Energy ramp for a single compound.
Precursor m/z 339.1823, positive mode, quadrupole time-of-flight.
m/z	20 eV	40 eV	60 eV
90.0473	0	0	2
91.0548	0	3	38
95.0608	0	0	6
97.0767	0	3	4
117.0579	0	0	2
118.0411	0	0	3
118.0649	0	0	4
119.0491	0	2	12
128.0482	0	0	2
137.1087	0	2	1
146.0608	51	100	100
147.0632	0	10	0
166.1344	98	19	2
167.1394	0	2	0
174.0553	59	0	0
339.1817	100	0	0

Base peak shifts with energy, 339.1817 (C19H23N4O2+) first, then 146.0608 (C9H8NO+) at the top of the ramp.
Which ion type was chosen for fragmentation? [M+H]+
Identify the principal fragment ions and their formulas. 174.0553 C10H8NO2+; 166.1344 C9H16N3+; 146.0608 C9H8NO+; 119.0491 C8H7O+; 91.0548 C7H7+
What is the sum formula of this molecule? C19H22N4O2
Assigned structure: Cc1cc(C2CCCN(C(=O)CN3Cc4ccccc4C3=O)C2)n[nH]1
Best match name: 2-{2-[3-(5-methyl-1H-pyrazol-3-yl)piperidin-1-yl]-2-oxoethyl}-2,3-dihydro-1H-isoindol-1-one
